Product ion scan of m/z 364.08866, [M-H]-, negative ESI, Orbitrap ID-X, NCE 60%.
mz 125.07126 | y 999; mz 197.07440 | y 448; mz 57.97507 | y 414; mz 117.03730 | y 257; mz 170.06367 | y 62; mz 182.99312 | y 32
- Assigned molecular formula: C17H20ClN3O2S
- Suggested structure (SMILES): Cc1ccc(NC(=O)Cc2csc(NC(=O)C(C)(C)C)n2)cc1Cl
